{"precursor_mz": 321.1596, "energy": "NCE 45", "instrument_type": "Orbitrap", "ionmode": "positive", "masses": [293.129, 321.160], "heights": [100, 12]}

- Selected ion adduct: [M+H]+
- Formula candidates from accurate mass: C20H20N2O2 (-0.5 ppm), C12H22ClFN6O (-1.4 ppm), C14H25ClF4O (-2.1 ppm), C15H20F4N2O (+3.6 ppm); 19 CHNOPSFCl formulas within 5 ppm
- Provide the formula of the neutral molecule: C20H20N2O2
- Identify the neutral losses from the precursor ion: C2H4 (ethylene) to 293.129
- Predicted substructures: ester, aniline nitrogen, benzene ring, pyridine
- Please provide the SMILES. c1ccc(Nc2cc(C)nc3ccc(C)cc23)cc1C(=O)OCC
- Name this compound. ethyl 3-[(2,6-dimethylquinolin-4-yl)amino]benzoate
